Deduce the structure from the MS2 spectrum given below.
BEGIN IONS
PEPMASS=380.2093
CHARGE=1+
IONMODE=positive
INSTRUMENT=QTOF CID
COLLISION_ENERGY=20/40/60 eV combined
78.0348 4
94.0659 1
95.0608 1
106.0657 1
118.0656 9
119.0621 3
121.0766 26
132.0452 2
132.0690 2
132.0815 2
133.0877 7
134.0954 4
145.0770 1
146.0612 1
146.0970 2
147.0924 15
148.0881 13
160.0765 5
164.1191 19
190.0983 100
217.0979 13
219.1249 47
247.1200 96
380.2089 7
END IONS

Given [M+H]+, one obtains M = 380.2093 - 1.0073 = 379.2020 Da.
Mass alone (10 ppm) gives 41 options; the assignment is C21H25N5O2, error +3.2 ppm, RDBE 12.
Assign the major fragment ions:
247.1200 C12H15N4O2+, loss of C9H11N
219.1249 C11H15N4O+, loss of C10H11NO
217.0979 C12H13N2O2+, loss of C9H13N3
190.0983 C10H12N3O+, loss of C11H14N2O
164.1191 C9H14N3+, loss of C12H12N2O2
147.0924 C9H11N2+, loss of C12H15N3O2
121.0766 C7H9N2+, loss of C14H17N3O2
Suggested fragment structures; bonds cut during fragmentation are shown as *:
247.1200 *C(=O)CNC(=O)N1CCN(c2ccccn2)CC1
219.1249 *CNC(=O)N1CCN(c2ccccn2)CC1
217.0979 *C(=O)NCC(=O)N1CCCc2ccccc21
190.0983 *C(=O)N1CCN(c2ccccn2)CC1
Spectrum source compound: O=C(NCC(=O)N1CCCc2ccccc21)N1CCN(c2ccccn2)CC1, C21H25N5O2.
